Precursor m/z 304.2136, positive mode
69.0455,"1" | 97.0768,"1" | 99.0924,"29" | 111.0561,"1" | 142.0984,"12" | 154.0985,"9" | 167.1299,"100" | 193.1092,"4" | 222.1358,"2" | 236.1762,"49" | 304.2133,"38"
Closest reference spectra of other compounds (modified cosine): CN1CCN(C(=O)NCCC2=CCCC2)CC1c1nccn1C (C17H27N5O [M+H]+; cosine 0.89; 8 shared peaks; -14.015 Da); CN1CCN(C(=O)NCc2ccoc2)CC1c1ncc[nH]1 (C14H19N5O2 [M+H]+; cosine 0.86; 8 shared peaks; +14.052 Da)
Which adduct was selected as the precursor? [M+H]+
Which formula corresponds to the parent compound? C16H25N5O
Exercise: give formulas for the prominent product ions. 236.1762 C13H22N3O+, 167.1299 C8H15N4+, 99.0924 C5H11N2+
Can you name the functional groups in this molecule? tertiary amine; urea; piperazine; imidazole
Output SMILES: CN1CCN(C(=O)NCCC2=CCCC2)CC1c1ncc[nH]1
Substance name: N-[2-(cyclopent-1-en-1-yl)ethyl]-3-(1H-imidazol-2-yl)-4-methylpiperazine-1-carboxamide
Which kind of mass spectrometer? Bruker timsTOF Pro 2
Collision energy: 20 eV
Collision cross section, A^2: 174.0
